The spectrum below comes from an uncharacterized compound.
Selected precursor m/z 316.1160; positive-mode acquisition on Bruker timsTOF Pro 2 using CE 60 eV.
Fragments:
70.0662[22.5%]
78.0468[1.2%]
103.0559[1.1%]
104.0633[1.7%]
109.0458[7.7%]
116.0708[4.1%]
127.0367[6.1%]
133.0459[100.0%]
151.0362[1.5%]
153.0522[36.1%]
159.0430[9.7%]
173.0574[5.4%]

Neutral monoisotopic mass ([M+H]+): 316.1160 - 1.0073 = 315.1087 Da
formula_candidates=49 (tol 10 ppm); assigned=C15H16F3NO3; error=+1.6 ppm; rdbe=7
Breaking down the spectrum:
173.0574 C9H8F3+, loss of C6H9NO3
116.0708 C5H10NO2+, loss of C10H7F3O
70.0662 C4H8N+, loss of C11H9F3O3; pyrrolinium (proline/pyrrolidine immonium)
Substructures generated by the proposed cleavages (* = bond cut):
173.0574 *CCc1ccc(C(F)(F)F)cc1
116.0708 *N1CCCC1C(=O)O
70.0662 *C1CCCN1*
Verdict: O=C(O)C1CCCN1C(=O)CCc1ccc(C(F)(F)F)cc1 (formula C15H16F3NO3).
Spatial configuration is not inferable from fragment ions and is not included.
